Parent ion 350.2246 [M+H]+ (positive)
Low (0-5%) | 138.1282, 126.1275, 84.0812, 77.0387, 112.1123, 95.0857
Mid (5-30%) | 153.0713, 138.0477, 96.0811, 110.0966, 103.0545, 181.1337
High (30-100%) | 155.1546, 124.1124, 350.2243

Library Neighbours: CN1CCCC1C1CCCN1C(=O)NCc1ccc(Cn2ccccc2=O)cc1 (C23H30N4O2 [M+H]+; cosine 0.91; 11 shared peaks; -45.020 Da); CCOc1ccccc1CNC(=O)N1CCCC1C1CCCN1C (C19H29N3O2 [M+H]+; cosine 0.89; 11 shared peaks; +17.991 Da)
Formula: C19H28FN3O2
Smiles: COc1ccc(F)cc1C(C)NC(=O)N1CCCC1C1CCCN1C
Instrument: Bruker timsTOF Pro 2
Collision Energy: stepped 20/40/60 eV
Ccs: 186.3
